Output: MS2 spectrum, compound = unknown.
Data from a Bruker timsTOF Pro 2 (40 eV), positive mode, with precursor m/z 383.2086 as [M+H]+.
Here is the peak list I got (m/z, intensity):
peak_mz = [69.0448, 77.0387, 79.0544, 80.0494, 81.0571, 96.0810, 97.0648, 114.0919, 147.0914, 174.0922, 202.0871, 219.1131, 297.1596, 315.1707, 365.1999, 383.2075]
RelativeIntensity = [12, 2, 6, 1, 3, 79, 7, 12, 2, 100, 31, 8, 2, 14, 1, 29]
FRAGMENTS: 315.1707 C18H23N2O3+, 219.1131 C12H15N2O2+, 202.0871 C12H12NO2+, 174.0922 C11H12NO+, 114.0919 C6H12NO+, 97.0648 C6H9O+, 96.0810 C6H10N+, 69.0448 C3H5N2+
FORMULA: C21H26N4O3
RDBE: 11
SMILES: c1cc(N2CCCC2=O)ccc1CC(=O)NC1CC(Cn2ccnc2)CC1O
